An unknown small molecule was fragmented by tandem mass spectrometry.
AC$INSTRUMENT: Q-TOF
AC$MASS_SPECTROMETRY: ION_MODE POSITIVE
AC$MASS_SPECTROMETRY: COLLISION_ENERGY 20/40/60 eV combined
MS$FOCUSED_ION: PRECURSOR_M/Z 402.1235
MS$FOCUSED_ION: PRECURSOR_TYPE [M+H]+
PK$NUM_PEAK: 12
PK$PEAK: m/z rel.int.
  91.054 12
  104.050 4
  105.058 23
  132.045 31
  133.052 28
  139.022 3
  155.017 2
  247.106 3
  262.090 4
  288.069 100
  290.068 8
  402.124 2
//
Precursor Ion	C18H20N5O4S+
Formula	C18H19N5O4S
Smiles	Cc1ccc(S(=O)(=O)N(C)c2ccc(C(=O)NCc3n[nH]c(=O)[nH]3)cc2)cc1
